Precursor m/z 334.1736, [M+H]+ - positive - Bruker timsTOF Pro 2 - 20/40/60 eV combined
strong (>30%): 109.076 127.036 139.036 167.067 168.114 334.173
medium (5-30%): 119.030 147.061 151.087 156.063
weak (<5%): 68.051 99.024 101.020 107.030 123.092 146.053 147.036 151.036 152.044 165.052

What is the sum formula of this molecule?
C18H21F2N3O
What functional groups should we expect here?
amide; benzene ring; pyrazole; aryl fluoride
SMILES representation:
Cc1n[nH]c(C)c1CCC(=O)NC1(c2ccc(F)cc2F)CCC1
